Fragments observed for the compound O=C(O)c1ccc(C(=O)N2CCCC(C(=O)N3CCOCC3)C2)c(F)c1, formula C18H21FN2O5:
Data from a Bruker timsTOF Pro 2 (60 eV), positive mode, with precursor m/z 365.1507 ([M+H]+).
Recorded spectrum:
STRONG, above 30% of base peak: 167.0146 [C8H4FO3+]
MEDIUM, 5-30%: 83.0301 / 139.0194 [C7H4FO2+]
WEAK, below 5%: 111.0247 [C6H4FO+]
Ion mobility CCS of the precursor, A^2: 185.5
